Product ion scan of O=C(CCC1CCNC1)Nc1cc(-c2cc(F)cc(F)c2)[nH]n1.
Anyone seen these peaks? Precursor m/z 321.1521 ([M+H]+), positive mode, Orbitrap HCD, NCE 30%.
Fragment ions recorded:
Big peaks (>30%): 126.091 [C7H12NO+],82.065 [C5H8N+]
Mid-size peaks (5-30%): 321.152 [C16H19F2N4O+],196.068 [C9H8F2N3+]
